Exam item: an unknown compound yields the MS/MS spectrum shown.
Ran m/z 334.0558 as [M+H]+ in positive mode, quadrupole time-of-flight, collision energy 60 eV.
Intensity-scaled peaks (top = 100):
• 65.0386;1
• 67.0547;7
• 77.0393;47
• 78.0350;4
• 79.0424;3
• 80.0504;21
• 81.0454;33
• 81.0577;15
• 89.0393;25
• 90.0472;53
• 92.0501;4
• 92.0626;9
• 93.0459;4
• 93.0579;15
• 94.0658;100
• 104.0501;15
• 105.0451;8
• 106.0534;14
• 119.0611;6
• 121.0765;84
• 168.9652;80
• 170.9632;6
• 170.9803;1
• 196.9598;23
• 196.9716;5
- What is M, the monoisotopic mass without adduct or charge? 333.0477
- Precursor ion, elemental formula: C15H17BrN3O+
- Fragmentation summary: 196.9598 C8H6BrO+; 168.9652 C7H6Br+; 121.0765 C7H9N2+; 94.0658 C6H8N+; 90.0472 C7H6+; 89.0393 C7H5+; 81.0454 C4H5N2+; 77.0393 C6H5+
- Composition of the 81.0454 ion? C4H5N2+
- What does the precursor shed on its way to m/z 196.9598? C7H11N3
- Which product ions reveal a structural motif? 77.0393 = phenyl
- Write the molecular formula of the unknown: C15H16BrN3O
- Double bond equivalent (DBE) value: 9
- Substructures: amide, benzene ring, pyrazole, aryl bromide
- Structure, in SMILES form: Cc1ccc(C(=O)NC2CCc3[nH]ncc3C2)cc1Br
